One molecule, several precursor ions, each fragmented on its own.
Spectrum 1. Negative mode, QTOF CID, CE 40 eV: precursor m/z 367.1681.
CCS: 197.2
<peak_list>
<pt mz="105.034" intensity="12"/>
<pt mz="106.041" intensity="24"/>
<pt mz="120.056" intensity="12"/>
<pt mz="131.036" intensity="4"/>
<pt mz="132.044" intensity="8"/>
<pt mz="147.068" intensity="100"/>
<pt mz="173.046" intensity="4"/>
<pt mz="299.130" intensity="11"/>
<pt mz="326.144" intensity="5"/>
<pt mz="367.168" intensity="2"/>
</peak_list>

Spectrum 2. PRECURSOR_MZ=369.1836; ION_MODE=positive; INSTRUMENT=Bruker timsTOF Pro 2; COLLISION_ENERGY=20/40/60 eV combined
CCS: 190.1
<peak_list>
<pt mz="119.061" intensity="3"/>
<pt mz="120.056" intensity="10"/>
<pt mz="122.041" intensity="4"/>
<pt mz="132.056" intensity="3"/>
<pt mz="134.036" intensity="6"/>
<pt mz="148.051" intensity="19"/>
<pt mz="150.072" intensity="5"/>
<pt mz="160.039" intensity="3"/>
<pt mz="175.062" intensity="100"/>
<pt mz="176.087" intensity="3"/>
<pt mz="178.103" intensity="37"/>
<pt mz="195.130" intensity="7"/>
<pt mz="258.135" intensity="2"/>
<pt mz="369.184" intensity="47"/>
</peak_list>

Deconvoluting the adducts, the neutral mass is 368.1754 from 367.1681 as [M-H]-, 368.1763 from 369.1836 as [M+H]+.
Formula: C19H21FN6O
Fragments: from the [M-H]- precursor, 326.144 C17H17FN5O-; 173.046 C8H5N4O-; 147.068 C7H7N4-; 120.056 C6H6N3-; 106.041 C5H4N3-
Smiles: c1(F)cccc(N2CCCC(NC(=O)c3c[nH]nc3-c3cnn(C)c3)C2)c1
